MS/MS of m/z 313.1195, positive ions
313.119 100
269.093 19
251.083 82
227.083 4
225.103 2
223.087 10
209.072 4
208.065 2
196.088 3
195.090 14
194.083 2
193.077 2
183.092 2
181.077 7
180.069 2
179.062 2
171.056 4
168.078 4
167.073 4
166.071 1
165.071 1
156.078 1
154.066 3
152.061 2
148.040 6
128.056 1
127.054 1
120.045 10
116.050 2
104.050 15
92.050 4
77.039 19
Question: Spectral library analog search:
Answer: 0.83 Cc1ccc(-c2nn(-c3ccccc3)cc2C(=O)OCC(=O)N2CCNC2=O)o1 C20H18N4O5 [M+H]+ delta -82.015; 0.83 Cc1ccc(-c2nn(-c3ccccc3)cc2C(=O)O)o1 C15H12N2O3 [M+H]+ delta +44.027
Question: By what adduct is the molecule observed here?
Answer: [M+H]+
Question: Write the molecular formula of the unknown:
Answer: C17H16N2O4
Question: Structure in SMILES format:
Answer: Cc1ccc(-c2nn(-c3ccccc3)cc2C(=O)OCCO)o1
Question: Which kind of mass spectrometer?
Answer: Bruker timsTOF Pro 2
Question: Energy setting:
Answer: stepped 20/40/60 eV
Question: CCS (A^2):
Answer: 176.0
